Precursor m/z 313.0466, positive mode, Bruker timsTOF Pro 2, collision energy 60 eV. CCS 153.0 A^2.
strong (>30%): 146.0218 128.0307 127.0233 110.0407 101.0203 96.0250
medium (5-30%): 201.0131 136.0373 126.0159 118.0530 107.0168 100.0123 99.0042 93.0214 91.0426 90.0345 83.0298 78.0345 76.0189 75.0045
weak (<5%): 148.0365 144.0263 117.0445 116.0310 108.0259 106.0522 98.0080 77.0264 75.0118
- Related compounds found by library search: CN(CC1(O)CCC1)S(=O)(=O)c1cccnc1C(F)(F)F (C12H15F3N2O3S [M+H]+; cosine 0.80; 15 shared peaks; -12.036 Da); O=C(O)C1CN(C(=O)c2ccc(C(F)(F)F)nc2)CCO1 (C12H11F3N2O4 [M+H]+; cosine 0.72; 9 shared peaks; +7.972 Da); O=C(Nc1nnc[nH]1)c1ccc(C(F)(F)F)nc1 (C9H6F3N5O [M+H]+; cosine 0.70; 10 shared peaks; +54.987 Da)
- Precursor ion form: [M+H]+
- Assigned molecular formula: C10H11F3N2O4S
- Any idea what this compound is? 3-[N-methyl-2-(trifluoromethyl)pyridine-3-sulfonamido]propanoic acid
- Putative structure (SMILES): CN(CCC(=O)O)S(=O)(=O)c1cccnc1C(F)(F)F
